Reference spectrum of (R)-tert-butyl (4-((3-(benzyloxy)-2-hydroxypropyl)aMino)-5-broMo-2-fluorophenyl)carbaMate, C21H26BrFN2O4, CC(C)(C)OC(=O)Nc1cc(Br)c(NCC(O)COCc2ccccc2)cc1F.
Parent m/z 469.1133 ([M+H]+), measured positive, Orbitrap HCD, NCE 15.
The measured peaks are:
peak_mz,Height,label
91.0541,13,C7H7+
334.1321,100,C17H19FN2O4+
390.1956,14,C21H27FN2O4+
413.0515,35,C17H19BrFN2O4+
469.1133,13,C21H27BrFN2O4+
